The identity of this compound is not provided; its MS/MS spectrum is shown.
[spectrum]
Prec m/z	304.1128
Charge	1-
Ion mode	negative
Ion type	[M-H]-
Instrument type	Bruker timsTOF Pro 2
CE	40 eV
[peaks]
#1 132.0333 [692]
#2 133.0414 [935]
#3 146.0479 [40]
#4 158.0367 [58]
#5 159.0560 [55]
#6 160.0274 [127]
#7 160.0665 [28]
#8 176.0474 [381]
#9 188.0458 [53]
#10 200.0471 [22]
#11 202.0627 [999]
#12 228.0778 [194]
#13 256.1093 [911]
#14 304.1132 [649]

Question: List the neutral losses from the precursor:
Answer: CH4S (methanethiol) to 256.1093
Question: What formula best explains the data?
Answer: C15H19N3O2S
Question: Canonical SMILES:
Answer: CSC1CCCC(NC(=O)c2ccc3[nH]c(=O)[nH]c3c2)C1
